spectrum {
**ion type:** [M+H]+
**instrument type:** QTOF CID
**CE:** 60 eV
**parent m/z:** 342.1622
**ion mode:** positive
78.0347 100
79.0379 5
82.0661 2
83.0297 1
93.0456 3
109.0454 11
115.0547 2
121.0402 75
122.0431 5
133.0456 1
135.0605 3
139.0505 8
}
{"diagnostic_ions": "109.0454 = fluorobenzyl", "formula": "C19H20FN3O2", "smiles": "NC(=O)c1ccc(C(=O)N2CCC(Cc3cccc(F)c3)CC2)nc1", "name": "6-{4-[(3-fluorophenyl)methyl]piperidine-1-carbonyl}pyridine-3-carboxamide"}
